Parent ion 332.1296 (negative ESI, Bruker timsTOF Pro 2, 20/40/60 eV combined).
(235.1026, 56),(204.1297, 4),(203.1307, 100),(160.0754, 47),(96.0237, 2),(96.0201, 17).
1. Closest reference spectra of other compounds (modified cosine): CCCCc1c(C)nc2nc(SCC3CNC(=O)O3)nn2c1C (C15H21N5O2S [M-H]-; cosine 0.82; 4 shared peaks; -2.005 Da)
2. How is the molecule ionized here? [M-H]-
3. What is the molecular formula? C14H19N7OS
4. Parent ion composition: C14H18N7OS-
5. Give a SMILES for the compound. CCCCc1c(C)nc2nc(SCc3nc(=O)[nH][nH]3)nn2c1C
